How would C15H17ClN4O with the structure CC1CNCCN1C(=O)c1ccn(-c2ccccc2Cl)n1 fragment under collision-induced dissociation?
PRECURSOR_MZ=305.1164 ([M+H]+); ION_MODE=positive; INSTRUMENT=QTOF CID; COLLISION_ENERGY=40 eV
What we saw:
141.045   33 [C9H5N2+]
142.053   176 [C9H6N2+]
170.048   22
204.033   175 [C10H7ClN3+]
205.017   999 [C10H6ClN2O+]
248.059   47 [C12H11ClN3O+]
CCS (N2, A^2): 170.2
